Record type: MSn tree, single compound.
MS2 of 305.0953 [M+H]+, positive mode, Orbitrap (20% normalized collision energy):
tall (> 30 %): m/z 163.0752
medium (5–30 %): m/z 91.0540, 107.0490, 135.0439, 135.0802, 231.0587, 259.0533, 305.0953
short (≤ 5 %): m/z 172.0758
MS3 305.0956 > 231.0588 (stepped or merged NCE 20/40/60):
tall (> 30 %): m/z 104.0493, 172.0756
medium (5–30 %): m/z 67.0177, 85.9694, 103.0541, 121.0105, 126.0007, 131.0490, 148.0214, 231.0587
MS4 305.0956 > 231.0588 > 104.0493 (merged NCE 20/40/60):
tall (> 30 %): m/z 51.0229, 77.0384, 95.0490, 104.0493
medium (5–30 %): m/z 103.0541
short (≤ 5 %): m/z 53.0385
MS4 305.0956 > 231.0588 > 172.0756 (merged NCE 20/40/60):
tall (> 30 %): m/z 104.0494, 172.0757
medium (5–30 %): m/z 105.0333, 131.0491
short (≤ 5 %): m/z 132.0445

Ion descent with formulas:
C15H17N2O3S+ -(C3H6O2)-> C12H11N2OS+ -(CHNS)-> C11H10NO+
{"formula": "C15H16N2O3S", "smiles": "CCOC(=O)C(Sc1nc(=O)cc(C)[nH]1)c1ccccc1", "name": "ETHYL 2-[(4-HYDROXY-6-METHYLPYRIMIDIN-2-YL)SULFANYL]-2-PHENYLACETATE"}
